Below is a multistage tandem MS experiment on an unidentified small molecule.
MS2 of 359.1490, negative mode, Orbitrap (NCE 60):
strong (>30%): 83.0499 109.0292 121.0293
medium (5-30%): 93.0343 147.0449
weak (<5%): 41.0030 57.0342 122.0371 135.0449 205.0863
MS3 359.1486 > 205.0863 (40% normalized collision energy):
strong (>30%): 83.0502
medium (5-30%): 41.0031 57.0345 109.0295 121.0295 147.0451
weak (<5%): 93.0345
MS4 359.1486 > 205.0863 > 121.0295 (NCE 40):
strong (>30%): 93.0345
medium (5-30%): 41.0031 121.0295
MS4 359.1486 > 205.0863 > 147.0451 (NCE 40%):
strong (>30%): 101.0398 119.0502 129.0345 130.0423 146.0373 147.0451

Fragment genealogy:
C20H23O6- -(C8H10O3)-> C12H13O3- -(C5H8O)-> C7H5O2-
C20H23O6- -(C8H10O3)-> C12H13O3- -(C3H6O)-> C9H7O2-
- Precursor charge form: [M-H]-
- What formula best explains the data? C20H24O6
- Structure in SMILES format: c1cc(O)c(O)cc1CCC(=O)CCC(Cc1ccc(O)c(O)c1)OC
